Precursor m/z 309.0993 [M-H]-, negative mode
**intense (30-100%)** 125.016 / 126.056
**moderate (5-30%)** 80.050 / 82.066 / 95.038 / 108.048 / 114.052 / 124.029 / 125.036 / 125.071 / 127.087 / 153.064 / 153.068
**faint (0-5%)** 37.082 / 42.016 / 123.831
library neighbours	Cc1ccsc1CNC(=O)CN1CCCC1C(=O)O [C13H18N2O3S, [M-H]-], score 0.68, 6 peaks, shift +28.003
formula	C15H19ClN2O3
fragments	126.056 C6H8NO2-, 125.071 C6H9N2O-, 125.036 C5H5N2O2-, 125.016 C7H6Cl-, 80.050 C5H6N-
smiles	O=C(CN1CCCC1C(=O)O)NCCc1ccc(Cl)cc1
instrument	Bruker timsTOF Pro 2
collision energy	60 eV
ccs	173.9
